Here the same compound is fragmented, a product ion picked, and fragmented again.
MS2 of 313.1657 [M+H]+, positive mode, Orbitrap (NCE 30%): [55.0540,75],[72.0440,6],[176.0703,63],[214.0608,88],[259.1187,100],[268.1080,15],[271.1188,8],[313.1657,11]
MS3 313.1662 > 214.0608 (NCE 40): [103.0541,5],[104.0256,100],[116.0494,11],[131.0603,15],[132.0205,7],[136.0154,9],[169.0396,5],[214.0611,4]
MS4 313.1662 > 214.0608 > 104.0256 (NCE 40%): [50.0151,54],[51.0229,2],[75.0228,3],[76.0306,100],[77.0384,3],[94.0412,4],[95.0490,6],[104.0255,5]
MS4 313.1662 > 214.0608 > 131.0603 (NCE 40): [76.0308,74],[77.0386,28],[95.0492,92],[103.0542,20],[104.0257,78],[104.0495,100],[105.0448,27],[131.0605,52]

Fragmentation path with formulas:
C17H21N4O2+ -(C6H13N)-> C11H8N3O2+ -(C4H4N3O)-> C7H4O+
C17H21N4O2+ -(C6H13N)-> C11H8N3O2+ -(C3HNO2)-> C8H7N2+
1. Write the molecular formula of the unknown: C17H20N4O2
2. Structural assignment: C1CC1Cn1cc(NC(=O)c2ccc(C(=O)N(C)C)cc2)cn1
